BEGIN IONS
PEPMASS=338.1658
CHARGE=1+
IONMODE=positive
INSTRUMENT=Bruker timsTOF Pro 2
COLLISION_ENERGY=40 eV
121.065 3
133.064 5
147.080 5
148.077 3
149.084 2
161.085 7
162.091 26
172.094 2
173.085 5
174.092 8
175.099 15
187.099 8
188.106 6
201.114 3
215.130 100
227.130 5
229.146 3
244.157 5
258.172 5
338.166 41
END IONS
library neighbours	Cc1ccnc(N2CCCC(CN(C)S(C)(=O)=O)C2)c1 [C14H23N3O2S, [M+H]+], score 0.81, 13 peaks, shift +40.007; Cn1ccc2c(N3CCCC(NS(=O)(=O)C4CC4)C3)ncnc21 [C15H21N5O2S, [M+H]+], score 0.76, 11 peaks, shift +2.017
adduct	[M+H]+
neutral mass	337.1572
formula	C15H23N5O2S
fragments	215.130 C12H15N4+, 187.099 C10H11N4+, 175.099 C9H11N4+
smiles	Cc1nc(N2CCCC(CN(C)S(C)(=O)=O)C2)c2cc[nH]c2n1
